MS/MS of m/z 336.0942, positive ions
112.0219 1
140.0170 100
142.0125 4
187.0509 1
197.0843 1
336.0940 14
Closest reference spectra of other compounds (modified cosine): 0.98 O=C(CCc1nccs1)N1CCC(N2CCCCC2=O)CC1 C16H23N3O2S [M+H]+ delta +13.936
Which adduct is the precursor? [M+H]+
Possible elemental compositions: C16H18ClN3OS (+3.0 ppm), C12H16F2N3O4P (+6.8 ppm), C13H22ClN3OS2 (-7.0 ppm); 82 CHNOPSFCl formulas within 10 ppm
Which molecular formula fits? C16H18ClN3OS
Molecular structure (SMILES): O=C(CCc1nccs1)N1CCN(c2ccc(Cl)cc2)CC1
Instrument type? Bruker timsTOF Pro 2
CE: 20 eV
CCS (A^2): 182.4
